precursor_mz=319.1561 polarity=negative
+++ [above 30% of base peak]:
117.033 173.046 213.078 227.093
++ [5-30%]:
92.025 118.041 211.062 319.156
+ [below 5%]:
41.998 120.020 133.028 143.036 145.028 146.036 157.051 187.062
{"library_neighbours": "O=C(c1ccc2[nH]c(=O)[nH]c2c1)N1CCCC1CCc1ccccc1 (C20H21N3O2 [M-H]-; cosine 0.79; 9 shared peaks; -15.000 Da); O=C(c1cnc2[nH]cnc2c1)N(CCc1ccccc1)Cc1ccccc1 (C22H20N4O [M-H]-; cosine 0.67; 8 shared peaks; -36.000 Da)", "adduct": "[M-H]-", "formula": "C19H20N4O", "diagnostic_ions": "41.998 = cyanate", "smiles": "c1(C2CCN(C(=O)c3cnc4nc[nH]c4c3)CC2C)ccccc1", "instrument": "Orbitrap ID-X", "collision_energy": "NCE 60%"}
